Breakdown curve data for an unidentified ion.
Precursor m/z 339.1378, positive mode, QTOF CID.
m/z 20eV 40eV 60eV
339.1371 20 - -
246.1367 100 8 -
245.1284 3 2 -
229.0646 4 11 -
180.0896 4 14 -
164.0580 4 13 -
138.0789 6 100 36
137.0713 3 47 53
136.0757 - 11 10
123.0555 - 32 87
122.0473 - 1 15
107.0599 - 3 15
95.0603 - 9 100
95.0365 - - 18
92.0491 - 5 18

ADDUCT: [M+H]+
FRAGMENTS: 246.1367 C14H18N2O2+; 229.0646 C9H13N2O3S+; 180.0896 C9H12N2O2+; 164.0580 C8H8N2O2+; 138.0789 C7H10N2O+; 137.0713 C7H9N2O+; 136.0757 C8H10NO+; 107.0599 C6H7N2+
FORMULA: C16H22N2O4S
SMILES: CCS(=O)(=O)Nc1ccc(NC(=O)CC2C=CCC2)cc1OC
